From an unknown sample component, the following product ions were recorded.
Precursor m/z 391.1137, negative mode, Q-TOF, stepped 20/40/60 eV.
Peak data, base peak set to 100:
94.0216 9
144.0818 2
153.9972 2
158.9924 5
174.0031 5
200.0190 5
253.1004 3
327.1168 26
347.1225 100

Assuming [M-H]-, subtracting the adduct gives 391.1137 + 1.0073 = 392.1210 Da for the neutral.
161 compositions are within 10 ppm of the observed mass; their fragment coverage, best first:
C12H21FN8O2S2 -0.8 ppm, 100%
C19H21FN2O4S +0.9 ppm, 100%
C18H19F2N4O2P -1.0 ppm, 100%
C11H17FN8O7 +1.4 ppm, 100%
C16H22F2N2O5S -2.0 ppm, 100%
Fragments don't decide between C19H21FN2O4S and C11H17FN8O7 here. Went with C19H21FN2O4S (+0.9 ppm, RDBE 10).
Observed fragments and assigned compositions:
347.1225 C18H20FN2O2S-, loss of carbon dioxide (CO2)
327.1168 C18H19N2O2S-, loss of CHFO2
200.0190 C8H7FNO2S-, loss of C11H13NO2
174.0031 C6H5FNO2S-, loss of C13H15NO2
158.9924 C6H4FO2S-, loss of C13H16N2O2
94.0216 C6H3F-, loss of C13H17N2O4S
Identified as O=C(O)c1ccc(S(=O)(=O)NC2CCN(Cc3ccccc3)CC2)cc1F (molecular formula C19H21FN2O4S).
